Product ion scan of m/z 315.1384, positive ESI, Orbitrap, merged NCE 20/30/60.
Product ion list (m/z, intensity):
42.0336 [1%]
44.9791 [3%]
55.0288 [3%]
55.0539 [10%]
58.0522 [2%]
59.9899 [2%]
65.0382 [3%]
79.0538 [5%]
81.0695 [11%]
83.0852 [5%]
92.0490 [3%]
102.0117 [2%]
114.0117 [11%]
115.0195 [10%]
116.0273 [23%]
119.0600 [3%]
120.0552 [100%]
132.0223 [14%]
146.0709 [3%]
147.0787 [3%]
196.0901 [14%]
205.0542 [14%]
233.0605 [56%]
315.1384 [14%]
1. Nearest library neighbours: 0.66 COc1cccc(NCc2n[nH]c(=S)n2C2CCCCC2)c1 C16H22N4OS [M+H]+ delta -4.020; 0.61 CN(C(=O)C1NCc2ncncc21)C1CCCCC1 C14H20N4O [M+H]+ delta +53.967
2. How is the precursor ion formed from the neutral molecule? [M+H]+
3. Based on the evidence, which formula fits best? C15H18N6S
4. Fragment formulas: 233.0605 C9H9N6S+; 196.0901 C9H14N3S+; 120.0552 C6H6N3+; 116.0273 C3H6N3S+; 114.0117 C3H4N3S+
5. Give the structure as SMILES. S=c1[nH]nc(Cn2nnc3ccccc32)n1C1CCCCC1
